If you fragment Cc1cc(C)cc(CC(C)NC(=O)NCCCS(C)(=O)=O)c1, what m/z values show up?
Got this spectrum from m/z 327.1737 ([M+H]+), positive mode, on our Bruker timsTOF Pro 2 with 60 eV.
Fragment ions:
Large, above 30% of base peak:
119.0862 [C9H11+]; 121.0328 [C4H9O2S+]
Medium, 5-30%:
78.9861 [CH3O2S+]; 91.0556 [C7H7+]; 104.0628 [C8H8+]; 105.0705 [C8H9+]; 117.0711 [C9H9+]
Small, below 5%:
77.0396 [C6H5+]; 79.0558; 93.0710 [C7H9+]; 103.0552 [C8H7+]; 138.0599 [C4H12NO2S+]
